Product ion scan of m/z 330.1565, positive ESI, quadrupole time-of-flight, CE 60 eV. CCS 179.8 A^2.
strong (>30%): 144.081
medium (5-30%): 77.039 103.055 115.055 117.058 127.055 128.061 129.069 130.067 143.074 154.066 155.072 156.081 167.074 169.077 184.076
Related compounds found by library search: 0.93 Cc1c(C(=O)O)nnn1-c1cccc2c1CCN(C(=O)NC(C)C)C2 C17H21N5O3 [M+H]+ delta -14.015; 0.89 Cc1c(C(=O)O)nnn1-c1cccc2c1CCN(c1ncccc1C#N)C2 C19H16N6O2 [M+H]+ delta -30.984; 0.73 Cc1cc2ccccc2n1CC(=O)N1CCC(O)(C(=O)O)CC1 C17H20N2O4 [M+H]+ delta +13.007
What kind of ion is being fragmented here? [M+H]+
What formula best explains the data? C16H19N5O3
Give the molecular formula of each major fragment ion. 184.076 C12H10NO+, 144.081 C10H10N+, 143.074 C10H9N+, 130.067 C9H8N+, 103.055 C8H7+
To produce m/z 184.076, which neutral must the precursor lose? C4H10N4O2
Which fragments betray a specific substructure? 77.039 = phenyl
Functional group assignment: carboxylic acid, urea, benzene ring
Connectivity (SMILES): CCNC(=O)N1CCc2c(cccc2-n2nnc(C(=O)O)c2C)C1
